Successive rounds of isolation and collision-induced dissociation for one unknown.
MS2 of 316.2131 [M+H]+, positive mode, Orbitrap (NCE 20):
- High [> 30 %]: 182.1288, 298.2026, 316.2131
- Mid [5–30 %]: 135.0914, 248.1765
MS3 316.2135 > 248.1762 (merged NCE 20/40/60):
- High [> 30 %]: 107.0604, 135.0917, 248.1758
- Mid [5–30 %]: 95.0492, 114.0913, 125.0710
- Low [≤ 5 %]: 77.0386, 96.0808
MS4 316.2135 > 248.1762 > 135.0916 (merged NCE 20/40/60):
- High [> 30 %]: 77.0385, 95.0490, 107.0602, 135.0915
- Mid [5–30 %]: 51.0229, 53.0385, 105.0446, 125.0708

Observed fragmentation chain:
C17H26N5O+ -(C3H4N2)-> C14H22N3O+ -(C6H11NO)-> C8H11N2+
- Formula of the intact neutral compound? C17H25N5O
- Molecular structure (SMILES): c1ccnn1CC1CC(O)C(NCc2cc(C3CCC3)[nH]n2)C1
